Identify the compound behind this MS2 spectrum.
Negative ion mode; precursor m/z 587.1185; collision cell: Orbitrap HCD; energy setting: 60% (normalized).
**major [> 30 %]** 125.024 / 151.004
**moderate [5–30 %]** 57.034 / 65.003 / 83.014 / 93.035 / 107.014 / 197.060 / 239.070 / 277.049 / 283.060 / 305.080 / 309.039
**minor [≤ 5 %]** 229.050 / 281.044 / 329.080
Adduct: [M+HCOO]-
Fragments: 151.004 C7H3O4-, 125.024 C6H5O3-, 107.014 C6H3O2-
Formula: C30H22O10
Groups: ketone; phenol; benzene ring
Smiles: O=C1c2c(O)cc(O)cc2OC(c2ccc(O)cc2)C1C1C(=O)c2c(O)cc(O)cc2OC1c1ccc(O)cc1
Name: Chamaejasmine
Reported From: Stellera chamaejasme, Wikstroemia sikokiana, Diphysa robinioides, Diphysa americana, among others
